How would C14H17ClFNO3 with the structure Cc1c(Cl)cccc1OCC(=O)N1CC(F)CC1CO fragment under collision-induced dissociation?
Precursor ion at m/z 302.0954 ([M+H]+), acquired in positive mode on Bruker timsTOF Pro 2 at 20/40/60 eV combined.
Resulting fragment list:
MZ RA Ion
82.0658 8 C5H8N+
89.0389 10 C7H5+
102.0719 30 C5H9FN+
120.0826 8 C5H11FNO+
125.0158 60 C7H6Cl+
130.0669 15 C6H9FNO+
132.0826 26 C6H11FNO+
143.0746 15 C7H10FNO+
155.0266 36
256.0903 8 C13H16ClFNO+
284.0851 36 C14H16ClFNO2+
302.0953 100 C14H18ClFNO3+
Collision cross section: 168.6
